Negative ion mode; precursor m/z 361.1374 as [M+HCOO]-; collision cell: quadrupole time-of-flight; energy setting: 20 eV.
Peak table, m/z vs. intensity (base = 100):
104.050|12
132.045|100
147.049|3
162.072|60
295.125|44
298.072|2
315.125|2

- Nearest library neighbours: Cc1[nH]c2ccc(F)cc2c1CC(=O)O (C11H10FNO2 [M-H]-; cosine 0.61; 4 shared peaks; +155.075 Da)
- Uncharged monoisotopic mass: 316.1387
- Candidate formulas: C18H18F2N2O (+1.5 ppm), C8H16F4N8O (+2.8 ppm), C10H22F2N4O3S (+3.6 ppm), C13H27ClFO3P (+6.8 ppm), C15H22F2N2OS (-9.2 ppm); 42 CHNOPSFCl formulas within 10 ppm
- Which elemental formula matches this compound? C18H18F2N2O
- Write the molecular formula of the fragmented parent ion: C19H19F2N2O3-
- Major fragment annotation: 295.125 C18H16FN2O-, 162.072 C10H9FN-, 147.049 C9H6FN-, 132.045 C8H6NO-, 104.050 C7H6N-
- Structural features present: amide, benzene ring, pyridine, aryl fluoride
- Which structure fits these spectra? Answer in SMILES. O=C(CCc1ccncc1)NCC1(c2ccc(F)cc2F)CC1
